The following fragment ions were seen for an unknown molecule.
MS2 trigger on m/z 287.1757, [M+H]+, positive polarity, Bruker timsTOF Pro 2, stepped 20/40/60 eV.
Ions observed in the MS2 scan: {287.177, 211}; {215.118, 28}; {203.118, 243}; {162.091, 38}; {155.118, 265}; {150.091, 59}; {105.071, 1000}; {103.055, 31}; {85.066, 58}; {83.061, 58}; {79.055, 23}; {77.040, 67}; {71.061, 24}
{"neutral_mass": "286.1681", "precursor_ion": "C17H23N2O2+", "fragments": "203.118 C12H15N2O+; 162.091 C10H12NO+; 155.118 C8H15N2O+; 150.091 C9H12NO+; 105.071 C8H9+; 85.066 C5H9O+; 83.061 C4H7N2+; 77.040 C6H5+", "diagnostic_ions": "77.040 = phenyl", "formula": "C17H22N2O2", "rdbe": "8", "groups": "amide; nitrile; benzene ring", "smiles": "Cc1cccc(CC(=O)N(CCC#N)C2CCOCC2)c1", "name": "N-(2-cyanoethyl)-2-(3-methylphenyl)-N-(oxan-4-yl)acetamide"}
